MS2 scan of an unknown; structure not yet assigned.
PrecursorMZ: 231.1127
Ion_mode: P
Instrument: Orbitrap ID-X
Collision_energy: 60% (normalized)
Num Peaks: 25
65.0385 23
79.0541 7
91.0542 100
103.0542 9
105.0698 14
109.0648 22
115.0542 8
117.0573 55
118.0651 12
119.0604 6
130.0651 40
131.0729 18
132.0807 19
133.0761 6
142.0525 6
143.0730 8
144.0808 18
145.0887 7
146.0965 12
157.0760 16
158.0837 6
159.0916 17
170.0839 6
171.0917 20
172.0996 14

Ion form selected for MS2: [M+H]+
What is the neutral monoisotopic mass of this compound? 230.1055
Which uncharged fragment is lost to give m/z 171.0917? C2H4O2
Formula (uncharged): C13H14N2O2
What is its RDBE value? 8
Q: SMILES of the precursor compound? c1(C)cccc(-n2ncc(C(=O)O)c2CC)c1
